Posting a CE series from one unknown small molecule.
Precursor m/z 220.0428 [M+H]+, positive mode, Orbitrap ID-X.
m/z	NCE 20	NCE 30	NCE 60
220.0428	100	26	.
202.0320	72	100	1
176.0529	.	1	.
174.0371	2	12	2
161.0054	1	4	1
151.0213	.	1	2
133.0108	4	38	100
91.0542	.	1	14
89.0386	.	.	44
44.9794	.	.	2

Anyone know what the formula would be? C11H9NO2S
Resolved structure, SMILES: s1c(C)nc(-c2ccccc2)c1C(=O)O
What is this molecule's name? 2-methyl-4-phenyl-1,3-thiazole-5-carboxylic Acid
